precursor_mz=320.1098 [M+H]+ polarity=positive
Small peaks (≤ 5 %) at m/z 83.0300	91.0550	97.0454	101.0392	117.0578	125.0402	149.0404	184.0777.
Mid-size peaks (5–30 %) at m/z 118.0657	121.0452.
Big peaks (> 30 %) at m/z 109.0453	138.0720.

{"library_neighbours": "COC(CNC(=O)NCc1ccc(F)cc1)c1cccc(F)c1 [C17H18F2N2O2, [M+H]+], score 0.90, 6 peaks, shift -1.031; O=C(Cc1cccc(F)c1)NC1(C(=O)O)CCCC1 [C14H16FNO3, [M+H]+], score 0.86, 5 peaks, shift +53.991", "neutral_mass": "319.1020", "formula": "C17H15F2NO3", "fragments": "121.0452 C8H6F+; 109.0453 C7H6F+", "diagnostic_ions": "109.0453 = fluorobenzyl", "groups": "carboxylic acid, amide, benzene ring, aryl fluoride", "smiles": "O=C(Cc1cccc(F)c1)NC(Cc1ccc(F)cc1)C(=O)O", "instrument": "Bruker timsTOF Pro 2", "collision_energy": "40 eV", "ccs": "165.9"}
